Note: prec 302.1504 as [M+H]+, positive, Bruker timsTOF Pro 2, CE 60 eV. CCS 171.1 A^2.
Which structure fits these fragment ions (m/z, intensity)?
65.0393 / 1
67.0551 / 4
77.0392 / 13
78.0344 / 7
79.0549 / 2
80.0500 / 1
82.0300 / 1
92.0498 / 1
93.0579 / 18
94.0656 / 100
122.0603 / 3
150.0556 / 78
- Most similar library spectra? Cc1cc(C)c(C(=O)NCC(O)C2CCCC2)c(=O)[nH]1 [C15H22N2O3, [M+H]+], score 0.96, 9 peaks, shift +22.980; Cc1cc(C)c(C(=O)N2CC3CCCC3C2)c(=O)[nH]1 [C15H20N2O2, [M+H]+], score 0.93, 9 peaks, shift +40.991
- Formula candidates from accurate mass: C16H19N3O3 (+1.6 ppm), C11H25FNO5P (-7.7 ppm), C12H25ClFNO4 (-8.3 ppm), C10H24ClN3O5 (+8.9 ppm); 31 CHNOPSFCl formulas within 10 ppm
- So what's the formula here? C16H19N3O3
- What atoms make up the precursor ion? C16H20N3O3+
- Compound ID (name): 4,6-dimethyl-2-oxo-N-[(4,5,6,7-tetrahydro-1,2-benzoxazol-3-yl)methyl]-1,2-dihydropyridine-3-carboxamide
- Annotation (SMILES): Cc1cc(C)c(C(=O)NCc2noc3c2CCCC3)c(=O)[nH]1
